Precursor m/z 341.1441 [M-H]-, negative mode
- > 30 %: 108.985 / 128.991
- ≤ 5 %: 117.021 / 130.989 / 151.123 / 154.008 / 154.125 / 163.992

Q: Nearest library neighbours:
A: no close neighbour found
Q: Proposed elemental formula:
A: C17H24ClFN2O2
Q: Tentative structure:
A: CC(C)C1(CO)CCCN(C(=O)NCc2ccc(Cl)cc2F)C1
Q: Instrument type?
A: Bruker timsTOF Pro 2
Q: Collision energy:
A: 60 eV
Q: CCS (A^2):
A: 181.9
